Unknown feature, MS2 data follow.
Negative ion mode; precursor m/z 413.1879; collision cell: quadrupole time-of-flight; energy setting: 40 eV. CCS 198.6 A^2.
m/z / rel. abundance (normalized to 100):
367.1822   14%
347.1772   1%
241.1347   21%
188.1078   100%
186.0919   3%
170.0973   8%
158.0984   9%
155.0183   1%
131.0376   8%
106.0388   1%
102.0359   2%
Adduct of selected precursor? [M+HCOO]-. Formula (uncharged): C22H25FN2O2. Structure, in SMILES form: CC(C(=O)NCc1ccccc1F)N1CC2(CCOCC2)c2ccccc21.
